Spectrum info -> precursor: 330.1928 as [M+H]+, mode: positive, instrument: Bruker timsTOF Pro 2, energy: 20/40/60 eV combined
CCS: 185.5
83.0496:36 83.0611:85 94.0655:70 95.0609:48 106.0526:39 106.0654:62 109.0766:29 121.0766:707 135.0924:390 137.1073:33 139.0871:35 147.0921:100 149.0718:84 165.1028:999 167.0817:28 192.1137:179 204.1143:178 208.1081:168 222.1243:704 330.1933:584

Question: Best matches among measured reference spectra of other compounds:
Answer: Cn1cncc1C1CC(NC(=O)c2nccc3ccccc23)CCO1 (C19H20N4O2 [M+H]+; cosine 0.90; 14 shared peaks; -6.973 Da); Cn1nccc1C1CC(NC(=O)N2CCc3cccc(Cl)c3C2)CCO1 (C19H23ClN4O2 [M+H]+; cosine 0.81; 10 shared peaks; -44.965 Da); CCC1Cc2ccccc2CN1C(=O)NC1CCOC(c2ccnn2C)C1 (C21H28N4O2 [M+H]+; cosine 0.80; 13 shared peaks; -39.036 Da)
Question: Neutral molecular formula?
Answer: C17H23N5O2
Question: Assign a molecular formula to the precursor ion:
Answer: C17H24N5O2+
Question: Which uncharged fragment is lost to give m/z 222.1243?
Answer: C6H8N2
Question: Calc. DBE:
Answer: 9
Question: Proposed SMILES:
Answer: CN(C)c1ccnc(C(=O)NC2CCOC(c3cncn3C)C2)c1
